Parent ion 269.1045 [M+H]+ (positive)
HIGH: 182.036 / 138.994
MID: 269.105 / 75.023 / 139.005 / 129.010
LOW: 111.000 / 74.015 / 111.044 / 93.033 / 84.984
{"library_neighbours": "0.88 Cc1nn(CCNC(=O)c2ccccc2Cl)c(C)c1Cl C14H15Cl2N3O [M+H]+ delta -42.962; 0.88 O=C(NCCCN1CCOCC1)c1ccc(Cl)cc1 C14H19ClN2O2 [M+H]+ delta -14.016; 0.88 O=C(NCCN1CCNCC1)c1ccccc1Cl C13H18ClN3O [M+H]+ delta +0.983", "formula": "C13H17ClN2O2", "class": "Benzenoids > Benzene and substituted derivatives > Benzoic acids and derivatives", "name": "moclobemide", "smiles": "O=C(NCCN1CCOCC1)c1ccc(Cl)cc1", "instrument": "Orbitrap ID-X, MSn scans merged into one pseudo-MS2", "collision_energy": "NCE 20/30/40/60 merged"}
